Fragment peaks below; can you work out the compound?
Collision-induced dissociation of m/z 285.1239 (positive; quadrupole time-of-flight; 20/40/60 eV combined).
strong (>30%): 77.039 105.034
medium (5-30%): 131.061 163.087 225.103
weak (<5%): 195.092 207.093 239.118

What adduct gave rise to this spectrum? [M+H]+
MolecularFormula: C16H16N2O3
Annotated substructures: amide; methoxy; benzene ring
Structure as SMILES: COCC(=O)Nc1ccccc1NC(=O)c1ccccc1
